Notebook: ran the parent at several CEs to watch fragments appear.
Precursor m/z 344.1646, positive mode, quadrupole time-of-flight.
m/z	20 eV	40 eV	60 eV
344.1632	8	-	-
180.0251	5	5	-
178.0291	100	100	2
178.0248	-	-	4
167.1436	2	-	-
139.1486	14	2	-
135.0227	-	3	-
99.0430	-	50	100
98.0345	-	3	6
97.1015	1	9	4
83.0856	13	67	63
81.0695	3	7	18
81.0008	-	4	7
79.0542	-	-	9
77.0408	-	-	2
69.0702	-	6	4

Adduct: [M+H]+
Write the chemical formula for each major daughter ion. 139.1486 C10H19+; 83.0856 C6H11+; 81.0695 C6H9+
Molecular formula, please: C15H25N3O4S
Identify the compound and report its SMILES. CC(C)(C)C1CCC(C(=O)Nc2nc(CS(C)(=O)=O)no2)CC1
Exam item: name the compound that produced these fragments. 4-tert-butyl-N-[3-(methanesulfonylmethyl)-1,2,4-oxadiazol-5-yl]cyclohexane-1-carboxamide
